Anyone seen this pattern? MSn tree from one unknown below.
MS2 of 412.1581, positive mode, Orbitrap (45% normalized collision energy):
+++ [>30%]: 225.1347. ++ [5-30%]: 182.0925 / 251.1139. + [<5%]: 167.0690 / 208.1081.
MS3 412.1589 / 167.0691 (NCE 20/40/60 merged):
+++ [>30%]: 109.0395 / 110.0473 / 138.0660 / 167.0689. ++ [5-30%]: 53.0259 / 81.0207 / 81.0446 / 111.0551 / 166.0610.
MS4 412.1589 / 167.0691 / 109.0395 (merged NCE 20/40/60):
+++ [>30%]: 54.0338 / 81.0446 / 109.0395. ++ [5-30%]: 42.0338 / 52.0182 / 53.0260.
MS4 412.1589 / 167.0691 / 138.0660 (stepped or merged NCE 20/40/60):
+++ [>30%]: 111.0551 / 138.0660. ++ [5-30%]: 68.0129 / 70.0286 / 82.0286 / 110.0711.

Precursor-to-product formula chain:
C18H21F3N5O3+, minus C11H12F3N2O gives C7H9N3O2+, minus C2H4NO gives C5H5N2O+
C18H21F3N5O3+, minus C11H12F3N2O gives C7H9N3O2+, minus CHO gives C6H8N3O+
{"adduct": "[M+H]+", "formula": "C18H20F3N5O3", "smiles": "COc1cc(N2CCN(C(=O)Nc3cccc(C(F)(F)F)c3)CC2)nc(OC)n1"}
